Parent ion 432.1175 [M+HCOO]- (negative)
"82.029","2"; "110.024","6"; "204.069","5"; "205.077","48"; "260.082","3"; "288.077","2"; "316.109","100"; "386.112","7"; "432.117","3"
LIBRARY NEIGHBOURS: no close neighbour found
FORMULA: C20H16F3N3O2
SMILES: C(=O)(c1cc(-c2ccncc2)nc2ccccc12)N1CCC(O)(C(F)(F)F)C1
INSTRUMENT: Bruker timsTOF Pro 2
COLLISION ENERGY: 20/40/60 eV combined
CCS: 193.4
